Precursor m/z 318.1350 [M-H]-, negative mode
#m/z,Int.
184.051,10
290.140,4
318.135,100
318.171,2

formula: C18H17N5O
smiles: O=C(Nc1cccc(-c2ccn[nH]2)c1)c1ncnc2c1CCCC2
instrument: Orbitrap ID-X
collision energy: NCE 20%
